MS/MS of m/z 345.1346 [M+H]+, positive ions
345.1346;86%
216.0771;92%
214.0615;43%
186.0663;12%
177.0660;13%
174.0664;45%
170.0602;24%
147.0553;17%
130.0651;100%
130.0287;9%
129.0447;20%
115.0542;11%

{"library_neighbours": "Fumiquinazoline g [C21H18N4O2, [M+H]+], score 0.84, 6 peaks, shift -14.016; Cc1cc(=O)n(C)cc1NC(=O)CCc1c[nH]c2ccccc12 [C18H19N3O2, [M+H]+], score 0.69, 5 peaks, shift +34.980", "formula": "C20H16N4O2", "fragments": "216.0771 C11H10N3O2+; 174.0664 C9H8N3O+; 130.0651 C9H8N+", "diagnostic_ions": "130.0651 = indolylmethyl (quinolinium)", "class": "Benzodiazines", "groups": "lactam, benzene ring, indole, pyrimidine", "smiles": "O=C1NCc2nc3ccccc3c(=O)n2C1Cc1c[nH]c2ccccc12", "name": "Glyantrypine", "main_family": "Trichocomaceae", "instrument": "Orbitrap ID-X", "collision_energy": "NCE 20/30/60 merged"}
